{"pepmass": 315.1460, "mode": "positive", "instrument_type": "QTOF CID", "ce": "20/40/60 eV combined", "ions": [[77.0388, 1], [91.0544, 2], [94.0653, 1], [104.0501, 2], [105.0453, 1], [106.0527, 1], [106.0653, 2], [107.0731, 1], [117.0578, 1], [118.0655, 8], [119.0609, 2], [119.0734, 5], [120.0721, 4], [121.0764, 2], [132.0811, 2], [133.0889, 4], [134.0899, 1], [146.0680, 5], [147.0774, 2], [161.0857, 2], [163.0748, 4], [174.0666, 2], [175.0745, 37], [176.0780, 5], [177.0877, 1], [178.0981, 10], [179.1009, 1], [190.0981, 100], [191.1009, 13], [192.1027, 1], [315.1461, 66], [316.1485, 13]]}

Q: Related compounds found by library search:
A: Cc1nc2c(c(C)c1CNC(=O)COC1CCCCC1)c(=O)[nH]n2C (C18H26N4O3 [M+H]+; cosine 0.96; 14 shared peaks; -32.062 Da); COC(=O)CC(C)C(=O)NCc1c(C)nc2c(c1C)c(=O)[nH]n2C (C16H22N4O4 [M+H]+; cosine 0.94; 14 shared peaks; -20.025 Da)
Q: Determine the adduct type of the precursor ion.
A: [M+H]+
Q: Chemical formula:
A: C16H18N4O3
Q: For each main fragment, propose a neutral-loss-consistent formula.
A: 190.0981 C10H12N3O+; 178.0981 C9H12N3O+
Q: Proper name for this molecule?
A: 2-(furan-2-yl)-N-({1,4,6-trimethyl-3-oxo-1H,2H,3H-pyrazolo[3,4-b]pyridin-5-yl}methyl)acetamide
Q: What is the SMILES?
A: Cc1nc2c(c(C)c1CNC(=O)Cc1ccco1)c(=O)[nH]n2C
